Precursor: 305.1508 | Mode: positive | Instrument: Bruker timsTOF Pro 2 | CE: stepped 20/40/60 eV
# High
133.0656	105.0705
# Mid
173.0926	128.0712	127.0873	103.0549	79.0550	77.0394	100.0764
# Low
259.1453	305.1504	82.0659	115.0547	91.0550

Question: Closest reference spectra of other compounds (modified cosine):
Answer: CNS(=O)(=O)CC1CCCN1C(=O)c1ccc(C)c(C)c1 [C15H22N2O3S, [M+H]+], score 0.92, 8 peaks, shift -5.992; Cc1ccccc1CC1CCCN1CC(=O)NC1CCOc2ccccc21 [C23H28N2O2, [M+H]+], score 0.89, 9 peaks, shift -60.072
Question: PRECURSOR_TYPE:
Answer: [M+H]+
Question: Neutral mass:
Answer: 304.1423
Question: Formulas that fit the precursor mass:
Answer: C16H20N2O4 (+4.0 ppm), C11H21ClN6O2 (+6.8 ppm), C10H21N6O3P (+7.4 ppm); 31 CHNOPSFCl formulas within 10 ppm
Question: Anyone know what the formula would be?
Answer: C16H20N2O4
Question: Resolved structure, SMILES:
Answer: O=C(CN1CCCC1C(=O)O)NC1CCOc2ccccc21
Question: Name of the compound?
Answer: 1-{[(3,4-dihydro-2H-1-benzopyran-4-yl)carbamoyl]methyl}pyrrolidine-2-carboxylic acid
